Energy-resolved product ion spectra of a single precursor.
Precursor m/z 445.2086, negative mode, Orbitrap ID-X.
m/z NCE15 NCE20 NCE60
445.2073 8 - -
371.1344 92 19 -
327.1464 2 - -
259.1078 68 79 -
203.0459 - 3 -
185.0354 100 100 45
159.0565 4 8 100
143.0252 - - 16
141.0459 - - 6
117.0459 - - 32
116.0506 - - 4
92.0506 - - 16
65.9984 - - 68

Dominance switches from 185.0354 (C10H5N2O2-) to 159.0565 (C9H7N2O-) across the collision energy range.
Ionized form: [M-H]-
Key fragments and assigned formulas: 371.1344 C18H19N4O5-, 259.1078 C14H15N2O3-, 185.0354 C10H5N2O2-, 159.0565 C9H7N2O-, 117.0459 C7H5N2-, 92.0506 C6H6N-, 65.9984 C3NO-
Molecular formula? C22H30N4O6
Annotation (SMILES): CC(C)(C)OC(=O)Nc1ccc(-c2cc(C(=O)NCCCCCCC(=O)NO)no2)cc1
